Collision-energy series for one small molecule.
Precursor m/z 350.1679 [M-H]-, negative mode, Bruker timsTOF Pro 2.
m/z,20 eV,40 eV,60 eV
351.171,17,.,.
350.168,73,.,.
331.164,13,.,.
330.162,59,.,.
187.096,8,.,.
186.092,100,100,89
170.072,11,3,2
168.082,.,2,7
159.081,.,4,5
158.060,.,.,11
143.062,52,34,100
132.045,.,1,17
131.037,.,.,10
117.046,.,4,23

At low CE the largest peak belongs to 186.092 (C12H12NO-); by high CE, 143.062 (C9H7N2-) is largest.
Fragments	330.162 C21H20N3O-, 186.092 C12H12NO-, 170.072 C10H8N3-, 158.060 C10H8NO-, 143.062 C9H7N2-, 132.045 C8H6NO-, 117.046 C7H5N2-
Formula	C21H22FN3O
Smiles	CC(NC(=O)C1(c2ccccc2F)CCCC1)c1nc2ccccc2[nH]1
